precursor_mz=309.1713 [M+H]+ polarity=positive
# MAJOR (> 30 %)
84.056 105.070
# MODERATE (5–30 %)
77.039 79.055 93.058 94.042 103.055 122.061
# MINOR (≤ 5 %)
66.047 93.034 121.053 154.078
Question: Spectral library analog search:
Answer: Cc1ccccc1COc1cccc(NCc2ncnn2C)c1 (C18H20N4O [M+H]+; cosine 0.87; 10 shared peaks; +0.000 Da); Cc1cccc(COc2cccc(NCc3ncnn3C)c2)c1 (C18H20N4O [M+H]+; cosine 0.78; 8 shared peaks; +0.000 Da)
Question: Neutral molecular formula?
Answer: C18H20N4O
Question: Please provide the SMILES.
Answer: c1(NCc2nncn2C)cccc(OCc2ccccc2C)c1
Question: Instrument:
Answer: Bruker timsTOF Pro 2
Question: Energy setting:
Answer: 60 eV
Question: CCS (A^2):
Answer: 168.5
